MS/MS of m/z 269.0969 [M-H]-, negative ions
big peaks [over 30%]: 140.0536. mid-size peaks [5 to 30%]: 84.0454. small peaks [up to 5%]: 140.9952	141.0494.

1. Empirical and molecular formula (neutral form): C12H18N2O3S
2. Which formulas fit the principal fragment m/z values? 140.0536 C7H10NS-; 84.0454 C4H6NO-
3. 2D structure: CC(C)(C)c1ncc(C(=O)NCCCC(=O)O)s1
4. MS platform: Bruker timsTOF Pro 2
5. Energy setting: 40 eV
6. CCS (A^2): 170.8
